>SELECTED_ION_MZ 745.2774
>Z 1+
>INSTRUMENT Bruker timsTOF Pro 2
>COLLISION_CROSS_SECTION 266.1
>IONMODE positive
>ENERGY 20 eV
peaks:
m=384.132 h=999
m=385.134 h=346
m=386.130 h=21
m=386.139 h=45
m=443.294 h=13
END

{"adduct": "[2M+Na]+", "formula": "C21H19N3O3", "fragments": "384.132 C21H19N3NaO3+"}
